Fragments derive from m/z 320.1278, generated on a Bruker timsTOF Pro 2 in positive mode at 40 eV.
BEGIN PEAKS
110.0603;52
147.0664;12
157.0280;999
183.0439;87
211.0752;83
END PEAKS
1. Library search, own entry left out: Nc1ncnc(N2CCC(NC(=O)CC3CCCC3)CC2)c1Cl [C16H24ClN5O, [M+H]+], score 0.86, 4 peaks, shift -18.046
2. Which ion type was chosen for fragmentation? [M+H]+
3. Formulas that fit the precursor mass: C12H18F5NO3 (-0.5 ppm), C15H18ClN5O (+1.7 ppm), C15H20F3NOS (-3.9 ppm); 49 CHNOPSFCl formulas within 10 ppm
4. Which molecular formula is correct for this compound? C15H18ClN5O
5. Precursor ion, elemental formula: C15H19ClN5O+
6. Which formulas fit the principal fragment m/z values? 211.0752 C9H12ClN4+, 183.0439 C7H8ClN4+, 157.0280 C5H6ClN4+, 110.0603 C6H8NO+
7. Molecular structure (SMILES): Cc1cnccc1OC1CCN(c2ncnc(N)c2Cl)CC1
8. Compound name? 5-chloro-6-{4-[(3-methylpyridin-4-yl)oxy]piperidin-1-yl}pyrimidin-4-amine
